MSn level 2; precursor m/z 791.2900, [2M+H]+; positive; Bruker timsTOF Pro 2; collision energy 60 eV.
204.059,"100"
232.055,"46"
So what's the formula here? C20H21N5O2S
Which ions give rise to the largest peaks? 232.055 C11H10N3OS+, 204.059 C10H10N3S+
Rings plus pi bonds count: 13
What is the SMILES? CC(=O)Nc1ccc(C)c(NC(=O)C2CCCN2c2ncnc3sccc23)c1
